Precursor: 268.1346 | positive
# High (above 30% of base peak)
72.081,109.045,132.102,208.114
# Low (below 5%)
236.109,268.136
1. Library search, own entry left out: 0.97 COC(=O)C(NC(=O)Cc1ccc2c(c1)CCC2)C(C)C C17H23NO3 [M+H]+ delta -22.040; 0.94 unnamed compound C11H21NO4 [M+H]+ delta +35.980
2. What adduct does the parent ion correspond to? [M+H]+
3. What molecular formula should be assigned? C14H18FNO3
4. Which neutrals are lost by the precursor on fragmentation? CH4O (methanol) to 236.109
5. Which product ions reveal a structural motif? 109.045 = fluorobenzyl; 72.081 = valine immonium
6. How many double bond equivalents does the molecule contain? 6
7. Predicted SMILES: N(C(=O)Cc1ccc(F)cc1)C(C(=O)OC)C(C)C
8. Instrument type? Bruker timsTOF Pro 2
9. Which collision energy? 20 eV
10. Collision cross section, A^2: 156.8
